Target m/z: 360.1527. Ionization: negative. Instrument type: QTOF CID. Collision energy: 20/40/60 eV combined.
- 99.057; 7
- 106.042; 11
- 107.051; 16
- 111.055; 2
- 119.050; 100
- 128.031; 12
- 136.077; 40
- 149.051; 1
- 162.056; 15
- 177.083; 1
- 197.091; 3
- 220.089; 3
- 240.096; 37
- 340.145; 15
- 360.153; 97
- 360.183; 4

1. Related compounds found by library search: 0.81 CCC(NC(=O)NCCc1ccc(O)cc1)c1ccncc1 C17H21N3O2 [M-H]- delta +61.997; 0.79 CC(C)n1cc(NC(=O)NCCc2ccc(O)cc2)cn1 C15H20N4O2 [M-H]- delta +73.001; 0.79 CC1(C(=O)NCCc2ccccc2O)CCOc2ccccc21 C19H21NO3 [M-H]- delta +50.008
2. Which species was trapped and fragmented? [M-H]-
3. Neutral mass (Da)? 361.1602
4. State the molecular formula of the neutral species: C19H21F2N3O2
5. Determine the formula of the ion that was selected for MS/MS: C19H20F2N3O2-
6. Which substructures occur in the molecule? phenol; aniline nitrogen; urea; benzene ring; pyrrolidine; aryl fluoride
7. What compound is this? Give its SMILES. C(Cc1cccc(O)c1)NC(=O)NC1CCN(c2c(F)cccc2F)C1
